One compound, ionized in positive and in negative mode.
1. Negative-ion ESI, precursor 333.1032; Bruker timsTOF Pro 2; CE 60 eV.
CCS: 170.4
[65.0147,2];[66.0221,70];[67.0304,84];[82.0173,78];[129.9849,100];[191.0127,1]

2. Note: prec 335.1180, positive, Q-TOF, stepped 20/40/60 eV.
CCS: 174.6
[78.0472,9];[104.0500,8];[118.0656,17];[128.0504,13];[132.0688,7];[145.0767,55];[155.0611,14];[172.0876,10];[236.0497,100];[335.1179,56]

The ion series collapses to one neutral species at 334.1105 from 333.1032 as [M-H]-, 334.1107 from 335.1180 as [M+H]+.
FORMULA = C15H18N4O3S
FRAGMENTS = from the [M+H]+ precursor, 236.0497 C10H10N3O2S+; 155.0611 C10H7N2+; 145.0767 C9H9N2+; 128.0504 C9H6N+; 118.0656 C8H8N+
SMILES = O=C1CCCCN1Cc1cccc(NS(=O)(=O)c2cn[nH]c2)c1
